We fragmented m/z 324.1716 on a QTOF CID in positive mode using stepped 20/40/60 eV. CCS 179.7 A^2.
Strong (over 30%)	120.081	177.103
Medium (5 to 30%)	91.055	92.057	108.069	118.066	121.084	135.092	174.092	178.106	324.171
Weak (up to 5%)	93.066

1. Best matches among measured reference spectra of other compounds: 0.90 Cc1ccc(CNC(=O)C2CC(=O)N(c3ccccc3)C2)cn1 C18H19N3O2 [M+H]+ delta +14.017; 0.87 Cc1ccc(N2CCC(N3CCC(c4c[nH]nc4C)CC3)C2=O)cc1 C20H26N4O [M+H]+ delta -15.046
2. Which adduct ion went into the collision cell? [M+H]+
3. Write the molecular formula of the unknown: C19H21N3O2
4. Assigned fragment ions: 177.103 C10H13N2O+; 135.092 C8H11N2+; 120.081 C8H10N+; 108.069 C6H8N2+; 91.055 C7H7+
5. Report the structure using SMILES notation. CC(=O)Nc1cccc(NC2CCN(c3ccc(C)cc3)C2=O)c1
6. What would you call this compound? N-(3-{[1-(4-methylphenyl)-2-oxopyrrolidin-3-yl]amino}phenyl)acetamide
